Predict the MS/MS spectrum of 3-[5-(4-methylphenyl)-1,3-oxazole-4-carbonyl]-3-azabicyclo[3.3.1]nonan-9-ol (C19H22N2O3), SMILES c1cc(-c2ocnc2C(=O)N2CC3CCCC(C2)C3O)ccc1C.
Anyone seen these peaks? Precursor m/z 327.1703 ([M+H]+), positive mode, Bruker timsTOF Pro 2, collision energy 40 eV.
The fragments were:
# Product m/z	height [%]
91.055	2
103.055	11
119.050	15
124.113	2
130.066	54
158.061	65
176.072	7
186.056	100
Ion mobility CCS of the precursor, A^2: 175.5
